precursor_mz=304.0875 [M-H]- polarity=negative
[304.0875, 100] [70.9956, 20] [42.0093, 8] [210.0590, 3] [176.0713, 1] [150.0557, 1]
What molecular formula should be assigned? C13H15N5O2S
Q: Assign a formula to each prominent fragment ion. 210.0590 C10H12NO2S-; 70.9956 C3H3S-
From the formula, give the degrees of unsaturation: 9
Compound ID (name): 4-(4-methoxybenzoyl)-3-(1H-1,2,3,4-tetrazol-5-yl)thiomorpholine
What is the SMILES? COc1ccc(C(=O)N2CCSCC2c2nn[nH]n2)cc1
MS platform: Orbitrap ID-X
CE: 20% (normalized)
